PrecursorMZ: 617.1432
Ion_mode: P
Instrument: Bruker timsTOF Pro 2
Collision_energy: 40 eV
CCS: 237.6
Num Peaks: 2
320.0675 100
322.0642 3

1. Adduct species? [2M+Na]+
2. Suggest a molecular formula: C14H16ClNO4
